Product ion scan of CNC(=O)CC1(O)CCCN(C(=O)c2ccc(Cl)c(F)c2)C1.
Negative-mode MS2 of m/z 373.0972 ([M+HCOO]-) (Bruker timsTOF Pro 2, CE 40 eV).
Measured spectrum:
|| m/z || RelativeIntensity || label ||
|| 124.0408 || 0.06 || C6H6NO2- ||
|| 128.9915 || 0.12 || C6H3ClF- ||
|| 171.0023 || 0.16 || C8H5ClFO- ||
|| 183.9962 || 0.04 ||  ||
|| 200.0515 || 0.08 || C12H7FNO- ||
|| 210.9848 || 0.07 || C9H3ClFNO2- ||
|| 236.0288 || 0.48 || C12H8ClFNO- ||
|| 254.0392 || 1.00 || C12H10ClFNO2- ||
Collision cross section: 180.4
